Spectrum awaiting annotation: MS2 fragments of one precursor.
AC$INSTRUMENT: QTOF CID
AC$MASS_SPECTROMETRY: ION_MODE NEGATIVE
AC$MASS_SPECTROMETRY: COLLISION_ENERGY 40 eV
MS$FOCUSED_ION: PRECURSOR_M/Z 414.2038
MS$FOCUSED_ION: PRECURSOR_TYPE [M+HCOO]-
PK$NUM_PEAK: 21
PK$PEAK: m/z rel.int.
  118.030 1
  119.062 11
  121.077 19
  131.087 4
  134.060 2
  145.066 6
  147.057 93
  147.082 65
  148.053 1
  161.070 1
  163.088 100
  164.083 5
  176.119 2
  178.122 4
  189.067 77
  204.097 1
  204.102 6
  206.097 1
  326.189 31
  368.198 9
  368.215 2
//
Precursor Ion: C22H28N3O5-
Fragments: 368.198 C21H26N3O3-; 326.189 C19H24N3O2-; 189.067 C10H9N2O2-; 163.088 C9H11N2O-; 147.082 C10H11O-; 147.057 C8H7N2O-; 121.077 C7H9N2-; 119.062 C7H7N2-
Formula: C21H27N3O3
Rdbe: 10
Name: N-(3-{[({3-hydroxy-2-[(4-methylphenyl)methyl]propyl}carbamoyl)amino]methyl}phenyl)acetamide
Smiles: CC(=O)Nc1cccc(CNC(=O)NCC(CO)Cc2ccc(C)cc2)c1
